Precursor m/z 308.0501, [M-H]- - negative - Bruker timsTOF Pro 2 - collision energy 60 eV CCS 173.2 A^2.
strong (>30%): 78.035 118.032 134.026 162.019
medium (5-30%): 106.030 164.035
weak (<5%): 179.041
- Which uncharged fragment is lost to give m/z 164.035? C7H6ClF
- Identify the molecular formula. C15H13ClFNO3
- Calc. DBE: 9
- What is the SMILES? COc1ccc(NC(=O)c2cccc(Cl)c2F)cc1CO
- What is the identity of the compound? 3-chloro-2-fluoro-N-[3-(hydroxymethyl)-4-methoxyphenyl]benzamide
